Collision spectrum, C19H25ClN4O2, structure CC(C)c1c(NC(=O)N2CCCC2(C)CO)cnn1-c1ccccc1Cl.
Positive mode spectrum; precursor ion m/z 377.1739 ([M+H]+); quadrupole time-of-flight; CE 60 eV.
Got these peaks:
138.011=40, 158.048=25, 165.022=25, 169.077=48, 185.061=35, 220.028=100, 262.075=29
Collision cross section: 190.1
